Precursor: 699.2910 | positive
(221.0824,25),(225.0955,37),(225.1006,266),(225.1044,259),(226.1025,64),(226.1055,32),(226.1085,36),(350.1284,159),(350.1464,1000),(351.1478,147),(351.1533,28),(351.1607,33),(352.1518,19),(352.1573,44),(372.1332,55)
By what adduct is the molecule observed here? [2M+H]+. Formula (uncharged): C18H18F3N3O. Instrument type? Bruker timsTOF Pro 2. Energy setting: 40 eV. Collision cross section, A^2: 242.2.
